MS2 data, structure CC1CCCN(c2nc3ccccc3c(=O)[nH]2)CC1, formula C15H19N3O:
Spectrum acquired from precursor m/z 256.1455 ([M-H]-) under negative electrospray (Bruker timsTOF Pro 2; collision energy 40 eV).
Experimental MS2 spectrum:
- high: 160.0522 [C8H6N3O-] 256.1454 [C15H18N3O-]
- mid: 117.0449 [C7H5N2-] 145.0430 [C8H5N2O-] 172.0507 [C9H6N3O-] 174.0680 [C9H8N3O-]
- low: 173.0599 [C9H7N3O-]
CCS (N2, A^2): 165.1
